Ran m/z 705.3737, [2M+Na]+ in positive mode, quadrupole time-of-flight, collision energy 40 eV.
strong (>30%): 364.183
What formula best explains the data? C17H25F2N3O2
